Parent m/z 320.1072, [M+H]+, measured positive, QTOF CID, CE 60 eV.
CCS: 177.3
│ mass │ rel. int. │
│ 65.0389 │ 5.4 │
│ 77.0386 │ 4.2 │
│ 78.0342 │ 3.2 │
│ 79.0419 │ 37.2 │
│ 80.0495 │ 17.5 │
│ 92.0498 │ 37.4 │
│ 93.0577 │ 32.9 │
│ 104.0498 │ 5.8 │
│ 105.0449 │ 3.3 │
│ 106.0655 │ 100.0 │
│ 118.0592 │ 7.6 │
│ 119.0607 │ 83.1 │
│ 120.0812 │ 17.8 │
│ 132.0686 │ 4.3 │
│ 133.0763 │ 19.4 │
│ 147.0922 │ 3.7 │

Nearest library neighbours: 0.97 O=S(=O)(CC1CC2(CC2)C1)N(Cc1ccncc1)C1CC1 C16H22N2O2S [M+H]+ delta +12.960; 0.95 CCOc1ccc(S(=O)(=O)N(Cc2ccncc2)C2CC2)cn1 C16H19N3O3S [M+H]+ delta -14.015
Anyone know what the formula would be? C15H17N3O3S
Which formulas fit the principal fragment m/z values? 119.0607 C7H7N2+; 92.0498 C6H6N+; 79.0419 C5H5N+
Suggested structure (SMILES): COc1ccc(S(=O)(=O)N(Cc2ccncc2)C2CC2)cn1
